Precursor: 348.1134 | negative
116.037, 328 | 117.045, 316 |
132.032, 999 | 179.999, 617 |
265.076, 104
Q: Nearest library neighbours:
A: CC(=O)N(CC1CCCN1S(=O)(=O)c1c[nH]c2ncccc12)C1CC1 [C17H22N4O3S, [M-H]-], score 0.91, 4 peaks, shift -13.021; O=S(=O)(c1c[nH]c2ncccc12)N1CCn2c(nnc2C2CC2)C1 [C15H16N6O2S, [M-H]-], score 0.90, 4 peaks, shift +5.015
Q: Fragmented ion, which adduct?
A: [M-H]-
Q: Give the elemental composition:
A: C15H19N5O3S
Q: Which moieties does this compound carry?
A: sulfonamide, urea, pyridine, piperazine
Q: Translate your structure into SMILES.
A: C=CCNC(=O)N1CCN(S(=O)(=O)c2c[nH]c3ncccc23)CC1
Q: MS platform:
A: Orbitrap ID-X
Q: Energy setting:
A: NCE 60
